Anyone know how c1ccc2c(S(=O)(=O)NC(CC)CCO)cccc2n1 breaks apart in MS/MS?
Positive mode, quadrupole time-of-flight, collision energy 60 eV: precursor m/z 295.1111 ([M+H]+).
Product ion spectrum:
78.0467: 2
102.0468: 12
117.0579: 6
128.0502: 9 <C9H6N+>
129.0579: 100 <C9H7N+>
146.0604: 4
209.0385: 3 <C9H9N2O2S+>
